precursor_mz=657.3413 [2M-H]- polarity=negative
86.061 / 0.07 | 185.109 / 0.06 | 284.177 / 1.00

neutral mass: 329.1739
formula: C18H23N3O3
smiles: CC(C)c1nn(-c2ccccc2)cc1CNC(=O)C(C)(C)C(=O)O
instrument: Bruker timsTOF Pro 2
collision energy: 60 eV
ccs: 247.6
